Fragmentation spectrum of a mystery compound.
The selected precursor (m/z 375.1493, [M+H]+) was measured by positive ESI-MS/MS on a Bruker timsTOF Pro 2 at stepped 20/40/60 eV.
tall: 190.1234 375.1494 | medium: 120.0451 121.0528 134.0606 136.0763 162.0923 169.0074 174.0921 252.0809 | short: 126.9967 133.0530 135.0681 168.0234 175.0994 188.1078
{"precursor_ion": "C18H23N4O3S+", "fragments": "252.0809 C11H14N3O2S+, 190.1234 C12H16NO+, 174.0921 C11H12NO+, 169.0074 C6H5N2O2S+, 162.0923 C10H12NO+, 136.0763 C8H10NO+, 134.0606 C8H8NO+, 120.0451 C7H6NO+", "formula": "C18H22N4O3S", "smiles": "COc1ccccc1N1CCC(NC(=O)c2csc(NC(C)=O)n2)CC1", "name": "2-acetamido-N-[1-(2-methoxyphenyl)piperidin-4-yl]-1,3-thiazole-4-carboxamide"}
